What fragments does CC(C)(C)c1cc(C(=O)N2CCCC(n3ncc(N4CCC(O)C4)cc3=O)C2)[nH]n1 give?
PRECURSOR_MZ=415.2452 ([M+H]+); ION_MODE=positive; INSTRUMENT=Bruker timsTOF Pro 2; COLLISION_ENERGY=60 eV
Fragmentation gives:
m/z (Th),int,annotation
151.0870,1.000,C8H11N2O+
182.0929,0.199,C8H12N3O2+
84.0818,0.086,C5H10N+
136.0638,0.035,
234.1607,0.034,C13H20N3O+
108.0688,0.025,C6H8N2+
Collision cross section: 210.1
